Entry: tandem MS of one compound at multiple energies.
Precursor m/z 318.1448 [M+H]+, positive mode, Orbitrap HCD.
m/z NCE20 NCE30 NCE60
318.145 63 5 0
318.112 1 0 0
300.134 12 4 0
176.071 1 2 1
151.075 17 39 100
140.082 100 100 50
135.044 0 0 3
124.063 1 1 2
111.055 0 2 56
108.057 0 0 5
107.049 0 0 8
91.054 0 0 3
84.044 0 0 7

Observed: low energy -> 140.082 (C6H10N3O+) base peak; high energy -> 151.075 (C9H11O2+) base peak.
fragments	300.134 C16H18N3O3+, 151.075 C9H11O2+, 140.082 C6H10N3O+, 111.055 C5H7N2O+
formula	C16H19N3O4
smiles	COc1ccc(CC(=O)NCc2nc(=O)cc(C)[nH]2)cc1OC
